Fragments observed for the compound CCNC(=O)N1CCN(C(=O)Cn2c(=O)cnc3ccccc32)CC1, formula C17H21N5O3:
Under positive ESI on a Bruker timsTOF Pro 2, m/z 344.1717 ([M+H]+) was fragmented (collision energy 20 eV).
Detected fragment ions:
abundant, >30%: 187.051. less abundant, 5-30%: 87.093 / 158.130 / 159.056 / 273.137. low abundance, <5%: 131.061 / 344.173.
